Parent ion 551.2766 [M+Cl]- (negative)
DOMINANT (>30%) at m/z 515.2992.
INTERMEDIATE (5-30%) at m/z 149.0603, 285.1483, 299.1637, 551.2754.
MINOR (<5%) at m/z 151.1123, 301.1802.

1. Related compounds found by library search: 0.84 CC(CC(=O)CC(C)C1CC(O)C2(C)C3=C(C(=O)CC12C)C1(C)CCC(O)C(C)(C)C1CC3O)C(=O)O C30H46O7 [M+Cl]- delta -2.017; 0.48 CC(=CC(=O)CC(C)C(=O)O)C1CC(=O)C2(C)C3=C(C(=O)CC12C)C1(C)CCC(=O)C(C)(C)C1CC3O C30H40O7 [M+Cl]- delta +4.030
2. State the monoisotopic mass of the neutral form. 516.3087
3. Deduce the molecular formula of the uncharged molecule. C30H44O7
4. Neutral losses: ClH (hydrogen chloride) to 515.2992
5. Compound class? Lipids and lipid-like molecules > Prenol lipids > Triterpenoids
6. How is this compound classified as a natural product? Terpenoids / Triterpenoids / Lanostane, Tirucallane and Euphane triterpenoids
7. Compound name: Ganoderic acid A
8. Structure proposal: CC(CC(=O)CC(C)C1CC(O)C2(C)C3=C(C(=O)CC12C)C1(C)CCC(=O)C(C)(C)C1CC3O)C(=O)O
9. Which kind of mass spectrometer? Orbitrap ID-X
10. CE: merged NCE 15/20/60
